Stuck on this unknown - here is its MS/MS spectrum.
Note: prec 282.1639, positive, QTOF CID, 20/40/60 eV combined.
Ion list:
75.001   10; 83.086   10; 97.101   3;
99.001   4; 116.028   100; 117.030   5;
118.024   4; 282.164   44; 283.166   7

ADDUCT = [M+H]+
FORMULA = C14H23N3OS
NAME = 4-butyl-N-(5-methyl-1,3,4-thiadiazol-2-yl)cyclohexane-1-carboxamide
SMILES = CCCCC1CCC(C(=O)Nc2nnc(C)s2)CC1
